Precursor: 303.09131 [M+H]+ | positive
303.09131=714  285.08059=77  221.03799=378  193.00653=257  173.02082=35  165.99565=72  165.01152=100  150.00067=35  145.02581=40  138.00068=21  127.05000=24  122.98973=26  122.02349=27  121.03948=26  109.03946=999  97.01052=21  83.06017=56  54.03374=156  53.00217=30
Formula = C14H14N4O2S
Fragments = 285.08059 C14H13N4OS+; 221.03799 C10H9N2O2S+; 193.00653 C8H5N2O2S+; 165.01152 C7H5N2OS+; 109.03946 C5H5N2O+
Smiles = CCOc1ccc2nc(NC(=O)c3ccnn3C)sc2c1
Instrument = Orbitrap ID-X, MSn scans merged into one pseudo-MS2
Collision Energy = merged NCE 20/30/40/60
